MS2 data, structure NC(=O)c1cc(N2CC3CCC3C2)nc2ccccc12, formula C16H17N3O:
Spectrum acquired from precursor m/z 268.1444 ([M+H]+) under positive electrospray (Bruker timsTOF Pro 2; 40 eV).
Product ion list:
strong (>30%): 128.0500 [C9H6N+] 188.0828 [C10H10N3O+] 200.0827 [C11H10N3O+] 212.0826 [C12H10N3O+] 226.0980 [C13H12N3O+] 240.1135 [C14H14N3O+] 268.1449 [C16H18N3O+]
medium (5-30%): 79.0543 [C6H7+] 81.0698 [C6H9+] 155.0609 [C10H7N2+] 171.0560 [C10H7N2O+] 181.0769 [C12H9N2+] 182.0836 [C12H10N2+] 183.0557 [C11H7N2O+] 183.0919 238.0986 [C14H12N3O+]
